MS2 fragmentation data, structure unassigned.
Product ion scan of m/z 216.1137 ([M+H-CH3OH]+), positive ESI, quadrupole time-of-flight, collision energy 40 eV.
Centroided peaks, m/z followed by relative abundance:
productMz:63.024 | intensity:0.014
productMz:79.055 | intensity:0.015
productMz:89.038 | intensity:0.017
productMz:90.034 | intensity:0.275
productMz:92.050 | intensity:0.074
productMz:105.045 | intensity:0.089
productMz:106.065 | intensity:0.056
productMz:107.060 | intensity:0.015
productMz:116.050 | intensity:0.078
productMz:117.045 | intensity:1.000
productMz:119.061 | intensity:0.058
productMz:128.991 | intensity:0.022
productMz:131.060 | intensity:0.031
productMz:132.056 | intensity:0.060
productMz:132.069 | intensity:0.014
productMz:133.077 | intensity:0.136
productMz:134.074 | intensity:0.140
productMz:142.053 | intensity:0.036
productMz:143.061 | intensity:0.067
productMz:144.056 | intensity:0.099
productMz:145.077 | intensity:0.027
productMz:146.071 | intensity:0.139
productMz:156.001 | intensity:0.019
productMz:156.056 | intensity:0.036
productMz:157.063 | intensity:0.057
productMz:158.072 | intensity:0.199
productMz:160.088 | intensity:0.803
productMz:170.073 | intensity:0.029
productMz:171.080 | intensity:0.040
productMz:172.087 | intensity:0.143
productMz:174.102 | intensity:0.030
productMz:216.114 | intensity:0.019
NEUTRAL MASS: 247.1321
PRECURSOR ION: C12H14N3O+
FRAGMENTS: 160.088 C9H10N3+, 117.045 C7H5N2+, 90.034 C6H4N+
FORMULA: C13H17N3O2
RDBE: 7
GROUPS: methoxy, aniline nitrogen, nitrile, pyridine, morpholine
SMILES: COCC1CN(c2nc(C#N)ccc2C)CCO1
